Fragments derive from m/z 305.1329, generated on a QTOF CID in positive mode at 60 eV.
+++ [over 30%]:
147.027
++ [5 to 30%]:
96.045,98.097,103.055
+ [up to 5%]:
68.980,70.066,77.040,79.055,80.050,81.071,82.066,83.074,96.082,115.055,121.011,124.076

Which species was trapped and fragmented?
[M+H]+
From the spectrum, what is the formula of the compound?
C16H20N2O2S
Elucidated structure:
CC1(O)CCCN(C(=O)NCc2cc3ccccc3s2)C1
